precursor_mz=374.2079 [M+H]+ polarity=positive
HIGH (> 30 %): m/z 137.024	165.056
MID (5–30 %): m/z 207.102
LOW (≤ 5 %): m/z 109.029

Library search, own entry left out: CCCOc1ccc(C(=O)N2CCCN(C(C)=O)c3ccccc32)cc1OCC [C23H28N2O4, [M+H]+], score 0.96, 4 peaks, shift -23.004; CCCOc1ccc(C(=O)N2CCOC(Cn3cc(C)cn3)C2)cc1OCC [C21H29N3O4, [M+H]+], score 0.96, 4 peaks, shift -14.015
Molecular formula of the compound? C20H27N3O4
Identify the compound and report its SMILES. CCCOc1ccc(C(=O)N2CCOC(Cn3cccn3)C2)cc1OCC
Compound: 4-(3-ethoxy-4-propoxybenzoyl)-2-[(1H-pyrazol-1-yl)methyl]morpholine
MS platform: Bruker timsTOF Pro 2
Which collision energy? 40 eV
Collision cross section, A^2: 196.5
